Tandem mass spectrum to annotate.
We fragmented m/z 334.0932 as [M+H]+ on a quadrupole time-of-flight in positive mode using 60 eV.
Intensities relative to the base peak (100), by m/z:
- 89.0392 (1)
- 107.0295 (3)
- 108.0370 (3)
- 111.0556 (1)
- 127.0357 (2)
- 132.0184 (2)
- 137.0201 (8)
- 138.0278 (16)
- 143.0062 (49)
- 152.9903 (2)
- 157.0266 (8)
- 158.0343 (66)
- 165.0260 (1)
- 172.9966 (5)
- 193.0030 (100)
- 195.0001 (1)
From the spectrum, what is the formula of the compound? C14H15ClF3N3O. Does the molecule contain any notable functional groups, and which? tertiary amine; urea; benzene ring; piperazine; trifluoromethyl; aryl chloride. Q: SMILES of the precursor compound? O=C1NCC2CN(Cc3ccc(Cl)c(C(F)(F)F)c3)CCN12. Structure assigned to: 7-{[4-chloro-3-(trifluoromethyl)phenyl]methyl}-octahydroimidazo[1,5-a]pyrazin-3-one.
